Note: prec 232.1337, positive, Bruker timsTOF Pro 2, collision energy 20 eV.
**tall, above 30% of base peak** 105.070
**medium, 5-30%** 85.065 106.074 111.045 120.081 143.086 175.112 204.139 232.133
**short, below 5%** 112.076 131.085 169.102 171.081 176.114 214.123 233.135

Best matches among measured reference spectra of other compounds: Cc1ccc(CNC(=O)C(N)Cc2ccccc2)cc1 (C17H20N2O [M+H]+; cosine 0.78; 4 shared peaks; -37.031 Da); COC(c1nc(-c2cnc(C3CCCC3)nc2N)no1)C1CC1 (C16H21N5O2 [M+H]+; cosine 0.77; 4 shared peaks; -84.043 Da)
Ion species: [M+H-H2O]+
MONOISOTOPIC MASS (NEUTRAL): 249.1365
Deduce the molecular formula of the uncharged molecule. C14H19NO3
SMILES: O=C(NCc1cccc(CO)c1)C1CCCCO1
